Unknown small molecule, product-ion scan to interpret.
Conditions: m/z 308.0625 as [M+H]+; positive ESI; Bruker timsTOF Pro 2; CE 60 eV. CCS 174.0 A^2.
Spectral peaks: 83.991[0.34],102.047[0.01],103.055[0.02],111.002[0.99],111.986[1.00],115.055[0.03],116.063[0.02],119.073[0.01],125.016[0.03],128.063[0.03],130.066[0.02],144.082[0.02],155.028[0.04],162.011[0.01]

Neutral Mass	307.0546
Precursor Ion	C14H15ClN3OS+
Fragments	155.028 C6H7N2OS+; 125.016 C7H6Cl+; 111.986 C4H2NOS+; 111.002 C4H3N2S+; 83.991 C3H2NS+
Diagnostic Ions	125.016 = chlorobenzyl
Formula	C14H14ClN3OS
Rdbe	9
Groups	amide; secondary amine; benzene ring; piperazine; thiazole; aryl chloride
Name	2-(3-chlorophenyl)-1-(1,3-thiazole-4-carbonyl)piperazine
Smiles	O=C(c1cscn1)N1CCNCC1c1cccc(Cl)c1
